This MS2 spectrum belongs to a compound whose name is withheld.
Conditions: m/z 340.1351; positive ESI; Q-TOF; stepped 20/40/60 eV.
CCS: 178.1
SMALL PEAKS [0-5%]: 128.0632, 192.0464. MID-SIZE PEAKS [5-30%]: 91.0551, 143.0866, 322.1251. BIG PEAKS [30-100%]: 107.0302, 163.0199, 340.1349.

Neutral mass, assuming [M+H]+: 340.1351 - 1.0073 = 339.1278 Da.
formula_candidates=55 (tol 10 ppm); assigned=C20H18FNO3; error=+2.2 ppm; rdbe=12
MS2 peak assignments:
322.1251 C20H17FNO2+, loss of water (H2O)
163.0199 C9H4FO2+, loss of C11H15NO
107.0302 C7H4F+, loss of C13H15NO3
Interpreted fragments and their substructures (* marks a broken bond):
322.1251 *C1CN(C(=O)c2cc3cc(F)ccc3o2)CC1Cc1ccccc1
163.0199 *C(=O)c1cc2cc(F)ccc2o1
Hence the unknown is O=C(c1cc2cc(F)ccc2o1)N1CC(O)C(Cc2ccccc2)C1, corresponding to C20H18FNO3.
